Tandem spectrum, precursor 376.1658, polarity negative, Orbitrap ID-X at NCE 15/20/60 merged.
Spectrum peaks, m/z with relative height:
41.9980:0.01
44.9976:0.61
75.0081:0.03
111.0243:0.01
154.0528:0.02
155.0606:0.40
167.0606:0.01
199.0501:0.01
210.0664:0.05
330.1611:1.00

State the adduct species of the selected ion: [M+HCOO]-. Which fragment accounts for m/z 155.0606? C10H7N2-. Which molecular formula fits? C21H21N3O. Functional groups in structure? amide; benzene ring; pyridine. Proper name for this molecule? N-([2,4'-bipyridin]-3-ylmethyl)-4-propylbenzamide. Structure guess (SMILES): CCCc1ccc(C(=O)NCc2cccnc2-c2ccncc2)cc1.
